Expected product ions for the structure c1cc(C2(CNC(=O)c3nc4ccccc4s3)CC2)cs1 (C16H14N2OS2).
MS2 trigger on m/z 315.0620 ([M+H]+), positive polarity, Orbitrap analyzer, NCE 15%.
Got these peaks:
315.0620/14 297.0517/9 287.0673/5 180.0478/6 179.0273/100 137.0418/58 97.0106/2
